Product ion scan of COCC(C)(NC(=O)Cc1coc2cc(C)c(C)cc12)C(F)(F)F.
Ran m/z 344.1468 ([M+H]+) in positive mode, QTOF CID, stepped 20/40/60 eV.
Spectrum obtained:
- s (over 30%): 126.053 [C4H7F3N+], 158.080 [C5H11F3NO+], 159.081
- m (5 to 30%): 91.054, 115.055 [C9H7+], 116.062 [C9H8+], 312.121 [C16H17F3NO2+], 344.148 [C17H21F3NO3+]
- w (up to 5%): 79.035 [C3H5F2+], 129.070 [C10H9+], 131.086 [C10H11+]
